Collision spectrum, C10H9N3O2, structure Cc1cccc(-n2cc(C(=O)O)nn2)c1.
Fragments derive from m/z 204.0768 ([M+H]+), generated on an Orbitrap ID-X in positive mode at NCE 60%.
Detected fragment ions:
               Ion m/z  RelativeIntensity [%]
               53.0384                      6
               65.0383                     26
               68.9968                      9
               77.0383                     24
               79.0540                      5
               89.0384                      5
               90.0462                     16
               91.0540                     69
               93.0571                     17
               95.0489                     79
              102.0462                      8
              103.0540                    100
              104.0493                      7
              105.0445                     18
              109.0646                     18
              117.0571                     47
              118.0649                     11
              119.0602                      4
              128.0493                      6
              130.0650                     54
